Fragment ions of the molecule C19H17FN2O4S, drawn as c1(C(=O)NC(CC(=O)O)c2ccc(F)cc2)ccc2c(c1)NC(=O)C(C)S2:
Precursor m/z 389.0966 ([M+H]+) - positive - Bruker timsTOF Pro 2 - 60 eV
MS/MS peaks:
-----
122.007 100
206.029 66
97.046 60 (C6H6F+)
178.033 58
125.041 50
152.054 27
117.058 21
150.038 17 (C8H8NS+)
135.027 10 (C8H7S+)
124.022 10
121.046 8 (C8H6F+)
162.038 8 (C9H8NS+)
205.044 8
119.074 7
77.040 7
-----
CCS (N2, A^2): 195.8
